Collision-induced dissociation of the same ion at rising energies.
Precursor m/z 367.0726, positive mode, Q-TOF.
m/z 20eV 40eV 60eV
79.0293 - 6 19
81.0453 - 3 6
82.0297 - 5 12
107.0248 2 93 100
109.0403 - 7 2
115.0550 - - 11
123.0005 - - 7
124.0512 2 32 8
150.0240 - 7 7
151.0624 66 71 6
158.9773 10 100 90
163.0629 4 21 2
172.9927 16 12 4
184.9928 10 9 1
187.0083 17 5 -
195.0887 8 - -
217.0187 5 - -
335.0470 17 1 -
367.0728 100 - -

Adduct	[M+H]+
Fragments	335.0470 C15H13Cl2N4O+; 187.0083 C9H9Cl2+; 172.9927 C8H7Cl2+; 158.9773 C7H5Cl2+
Formula	C16H16Cl2N4O2
Smiles	COCCC(Nc1ncnc2onc(C)c12)c1ccc(Cl)c(Cl)c1
